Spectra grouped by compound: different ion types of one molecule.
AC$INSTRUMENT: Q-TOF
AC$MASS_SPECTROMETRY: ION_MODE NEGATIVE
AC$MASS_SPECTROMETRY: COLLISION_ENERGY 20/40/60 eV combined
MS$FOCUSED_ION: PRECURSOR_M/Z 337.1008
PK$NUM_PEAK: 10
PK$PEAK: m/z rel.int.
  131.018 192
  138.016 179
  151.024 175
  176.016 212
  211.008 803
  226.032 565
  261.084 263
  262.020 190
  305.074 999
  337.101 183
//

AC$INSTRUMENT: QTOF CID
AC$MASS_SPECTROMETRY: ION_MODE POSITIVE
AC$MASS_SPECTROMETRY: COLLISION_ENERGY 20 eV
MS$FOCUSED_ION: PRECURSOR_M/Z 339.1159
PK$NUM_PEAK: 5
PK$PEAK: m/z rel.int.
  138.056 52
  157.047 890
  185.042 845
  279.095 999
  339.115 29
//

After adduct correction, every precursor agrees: 338.1081 from 337.1008 as [M-H]-, 338.1086 from 339.1159 as [M+H]+.
1. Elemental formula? C16H16F2N2O4
2. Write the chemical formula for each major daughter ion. from the [M+H]+ precursor, 279.095 C14H13F2N2O2+, 185.042 C9H7F2O2+, 157.047 C8H7F2O+
3. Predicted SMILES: COC(=O)C(NC(=O)c1cc(C(C)C)no1)c1ccc(F)cc1F
